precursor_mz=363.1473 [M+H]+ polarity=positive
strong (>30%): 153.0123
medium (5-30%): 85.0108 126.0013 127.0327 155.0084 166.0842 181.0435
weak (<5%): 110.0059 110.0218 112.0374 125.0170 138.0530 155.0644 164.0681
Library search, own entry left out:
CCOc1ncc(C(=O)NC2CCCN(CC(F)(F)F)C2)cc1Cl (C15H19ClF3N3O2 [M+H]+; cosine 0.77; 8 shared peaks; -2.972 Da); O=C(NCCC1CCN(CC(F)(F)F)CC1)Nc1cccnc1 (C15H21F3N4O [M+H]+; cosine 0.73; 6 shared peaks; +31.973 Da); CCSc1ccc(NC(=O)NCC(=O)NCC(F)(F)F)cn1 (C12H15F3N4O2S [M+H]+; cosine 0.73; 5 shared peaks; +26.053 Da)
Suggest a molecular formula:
C15H21F3N4OS
What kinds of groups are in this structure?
tertiary amine; urea; pyrrolidine; thiazole; trifluoromethyl
Write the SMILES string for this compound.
O=C(NCC1CCN(CC(F)(F)F)C1)Nc1nc(C2CCC2)cs1
Instrument:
Bruker timsTOF Pro 2
CE:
60 eV
CCS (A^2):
181.5
